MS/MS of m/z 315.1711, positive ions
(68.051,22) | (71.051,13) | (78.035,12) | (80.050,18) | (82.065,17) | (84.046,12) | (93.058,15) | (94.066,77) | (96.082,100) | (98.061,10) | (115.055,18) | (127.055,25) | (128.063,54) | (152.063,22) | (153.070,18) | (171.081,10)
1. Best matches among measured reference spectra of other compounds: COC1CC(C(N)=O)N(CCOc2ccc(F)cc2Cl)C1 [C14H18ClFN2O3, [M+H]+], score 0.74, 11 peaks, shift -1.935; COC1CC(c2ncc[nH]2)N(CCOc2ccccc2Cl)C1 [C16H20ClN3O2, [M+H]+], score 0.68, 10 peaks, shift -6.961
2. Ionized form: [M+H]+
3. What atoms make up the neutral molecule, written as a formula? C18H22N2O3
4. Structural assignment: COC1CC(C(N)=O)N(CCOc2cccc3ccccc23)C1
5. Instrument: Bruker timsTOF Pro 2
6. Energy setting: 60 eV
7. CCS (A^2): 173.1
